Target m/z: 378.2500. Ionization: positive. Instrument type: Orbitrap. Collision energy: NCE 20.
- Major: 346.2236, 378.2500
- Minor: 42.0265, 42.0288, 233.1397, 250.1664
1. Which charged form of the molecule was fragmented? [M+H]+
2. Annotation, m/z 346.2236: C18H28N5O2+
3. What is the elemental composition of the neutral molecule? C19H31N5O3
4. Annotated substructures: amide, methoxy, secondary amine, pyrrolidine, pyrimidine
5. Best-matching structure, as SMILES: CNC(=O)c1nc(C)c(C)c(N2CCC(NCC3(OC)CCOCC3)C2)n1
